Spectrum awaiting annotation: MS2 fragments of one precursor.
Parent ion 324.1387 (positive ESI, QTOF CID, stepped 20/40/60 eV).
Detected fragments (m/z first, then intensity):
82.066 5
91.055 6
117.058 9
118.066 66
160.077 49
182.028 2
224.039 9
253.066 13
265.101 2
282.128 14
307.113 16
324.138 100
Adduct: [M+H]+
Fragments: 307.113 C15H19N2O3S+; 160.077 C10H10NO+; 118.066 C8H8N+
Formula: C15H21N3O3S
Smiles: N1(C(C)=O)CCc2ccc(S(=O)(=O)N3CCC(CN)C3)cc21
